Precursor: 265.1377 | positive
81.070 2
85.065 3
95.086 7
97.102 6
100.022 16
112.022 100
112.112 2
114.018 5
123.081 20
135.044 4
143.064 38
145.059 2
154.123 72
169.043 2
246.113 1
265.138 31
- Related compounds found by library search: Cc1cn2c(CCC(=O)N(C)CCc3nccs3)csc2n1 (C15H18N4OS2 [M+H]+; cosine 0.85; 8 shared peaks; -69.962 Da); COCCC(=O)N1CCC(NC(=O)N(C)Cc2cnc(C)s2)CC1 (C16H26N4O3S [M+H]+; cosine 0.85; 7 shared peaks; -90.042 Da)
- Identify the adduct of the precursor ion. [M+H-H2O]+
- Neutral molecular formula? C14H22N2O2S
- Deduce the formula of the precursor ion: C14H21N2OS+
- Product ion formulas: 154.123 C9H16NO+; 143.064 C6H11N2S+; 123.081 C8H11O+; 112.022 C5H6NS+; 100.022 C4H6NS+; 97.102 C7H13+; 95.086 C7H11+
- What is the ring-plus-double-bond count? 5
- Any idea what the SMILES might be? CN(CCc1nccs1)C(=O)CC1(O)CCCCC1
- Which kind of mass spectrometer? Bruker timsTOF Pro 2
- Energy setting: 20 eV
- Collision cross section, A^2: 161.8
